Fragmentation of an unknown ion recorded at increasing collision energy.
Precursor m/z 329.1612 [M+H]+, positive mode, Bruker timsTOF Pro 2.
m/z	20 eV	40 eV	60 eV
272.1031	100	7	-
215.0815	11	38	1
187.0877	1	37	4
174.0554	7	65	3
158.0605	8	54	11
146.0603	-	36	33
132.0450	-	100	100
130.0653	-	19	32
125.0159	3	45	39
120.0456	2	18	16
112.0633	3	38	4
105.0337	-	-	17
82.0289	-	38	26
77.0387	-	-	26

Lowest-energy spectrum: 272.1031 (C14H14N3O3+) on top. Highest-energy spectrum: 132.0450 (C8H6NO+) on top.
Fragment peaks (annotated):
272.1031 C14H14N3O3+; 215.0815 C12H11N2O2+; 187.0877 C11H11N2O+; 158.0605 C10H8NO+; 146.0603 C9H8NO+; 132.0450 C8H6NO+; 130.0653 C9H8N+; 120.0456 C7H6NO+
What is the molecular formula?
C17H20N4O3
Structure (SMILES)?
Cn1c(CNc2ccccc2C(=O)NC2CC2)cc(=O)n(C)c1=O
